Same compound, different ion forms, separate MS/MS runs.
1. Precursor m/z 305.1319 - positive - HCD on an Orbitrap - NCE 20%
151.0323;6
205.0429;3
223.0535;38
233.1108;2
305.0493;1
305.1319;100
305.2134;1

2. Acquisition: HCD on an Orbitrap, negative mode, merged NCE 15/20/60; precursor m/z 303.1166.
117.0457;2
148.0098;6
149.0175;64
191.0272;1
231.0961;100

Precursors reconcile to 304.1246 from 305.1319 as [M+H]+, 304.1239 from 303.1166 as [M-H]-.
formula	C16H20N2O2S
fragments	from the [M+H]+ precursor, 223.0535 C10H11N2O2S+, 205.0429 C10H9N2OS+, 151.0323 C7H7N2S+
smiles	O=C(O)CCSc1nc2ccccc2n1C1CCCCC1
